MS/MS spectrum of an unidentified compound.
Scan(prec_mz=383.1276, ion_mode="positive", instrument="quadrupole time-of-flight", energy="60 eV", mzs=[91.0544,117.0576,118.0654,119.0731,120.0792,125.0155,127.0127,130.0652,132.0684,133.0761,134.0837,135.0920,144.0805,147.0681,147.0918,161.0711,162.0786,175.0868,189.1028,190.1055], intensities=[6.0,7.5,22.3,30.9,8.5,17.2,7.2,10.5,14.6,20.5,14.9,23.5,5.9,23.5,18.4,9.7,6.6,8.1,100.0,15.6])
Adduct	[M+H]+
Formula	C20H19ClN4O2
Groups	lactam, aniline nitrogen, benzene ring, aryl chloride
Smiles	CC(Nc1ccc2c(c1)NC(=O)CC2)c1nc(Cc2ccc(Cl)cc2)no1
